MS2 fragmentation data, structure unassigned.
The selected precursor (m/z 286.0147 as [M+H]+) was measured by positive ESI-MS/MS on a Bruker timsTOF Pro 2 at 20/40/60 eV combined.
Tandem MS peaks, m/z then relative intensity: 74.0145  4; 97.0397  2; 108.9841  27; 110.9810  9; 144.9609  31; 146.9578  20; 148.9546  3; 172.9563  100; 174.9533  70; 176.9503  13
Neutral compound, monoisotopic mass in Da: 285.0072
Fragment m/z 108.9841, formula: C6H2Cl+
Loss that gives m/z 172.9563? C4H7N3O
From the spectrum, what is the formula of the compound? C11H9Cl2N3O2
DBE: 8
Does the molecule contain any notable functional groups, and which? amide; benzene ring; aryl chloride
Propose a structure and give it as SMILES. CC(NC(=O)c1c(Cl)cccc1Cl)c1ncon1
Which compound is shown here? 2,6-dichloro-N-[1-(1,2,4-oxadiazol-3-yl)ethyl]benzamide
